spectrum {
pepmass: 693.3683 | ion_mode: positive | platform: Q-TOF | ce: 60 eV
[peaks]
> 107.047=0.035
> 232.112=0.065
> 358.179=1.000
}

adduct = [2M+Na]+
neutral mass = 335.1897
fragments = 358.179 C19H26FNNaO3+; 107.047 C5H8NaO+
formula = C19H26FNO3
smiles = COc1cccc(C2CCN(C(=O)CC(C)(O)C3CC3)CC2)c1F
